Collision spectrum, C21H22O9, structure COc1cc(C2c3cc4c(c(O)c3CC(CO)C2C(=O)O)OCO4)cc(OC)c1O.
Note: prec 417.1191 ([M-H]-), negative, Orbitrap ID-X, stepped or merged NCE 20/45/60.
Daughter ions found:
124.0163 21
139.0398 40
187.0395 8
257.0442 8
297.0753 10
299.0912 7
313.1067 11
315.0857 12
327.0857 8
343.0802 13
373.1268 18
417.1172 100
